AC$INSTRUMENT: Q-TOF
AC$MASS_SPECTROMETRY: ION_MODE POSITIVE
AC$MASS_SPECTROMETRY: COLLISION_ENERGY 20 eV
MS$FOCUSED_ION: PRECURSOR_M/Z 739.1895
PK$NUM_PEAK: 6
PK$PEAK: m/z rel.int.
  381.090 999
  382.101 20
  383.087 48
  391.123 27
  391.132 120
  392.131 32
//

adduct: [2M+Na]+
formula: C18H18N2O4S
rdbe: 11
